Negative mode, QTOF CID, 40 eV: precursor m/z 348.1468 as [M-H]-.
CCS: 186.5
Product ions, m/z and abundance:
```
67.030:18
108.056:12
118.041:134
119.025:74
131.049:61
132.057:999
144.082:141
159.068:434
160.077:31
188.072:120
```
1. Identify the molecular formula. C19H19N5O2
2. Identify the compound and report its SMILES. Cc1cc(C)cc(C(=O)NCC(=O)Nc2cccnc2-n2cccn2)c1
